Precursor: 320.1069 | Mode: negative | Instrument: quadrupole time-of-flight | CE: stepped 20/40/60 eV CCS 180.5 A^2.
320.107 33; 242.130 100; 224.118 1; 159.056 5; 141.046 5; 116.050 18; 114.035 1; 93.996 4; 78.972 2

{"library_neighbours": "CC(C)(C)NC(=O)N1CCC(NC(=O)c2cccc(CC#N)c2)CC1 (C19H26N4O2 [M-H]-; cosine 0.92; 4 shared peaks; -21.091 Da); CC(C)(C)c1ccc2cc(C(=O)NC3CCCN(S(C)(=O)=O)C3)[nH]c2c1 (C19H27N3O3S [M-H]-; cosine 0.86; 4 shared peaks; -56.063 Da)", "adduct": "[M-H]-", "candidate_formulas": "C15H19N3O3S (-1.7 ppm), C12H17F2N3O5 (+1.7 ppm), C23H15NO (-3.7 ppm), C11H18F2N5O2P (-7.6 ppm), C9H21F2N3O5S (-8.8 ppm); 51 CHNOPSFCl formulas within 10 ppm", "formula": "C15H19N3O3S", "precursor_ion": "C15H18N3O3S-", "smiles": "CS(=O)(=O)N1CCCC1CNC(=O)c1cccc2cc[nH]c12"}
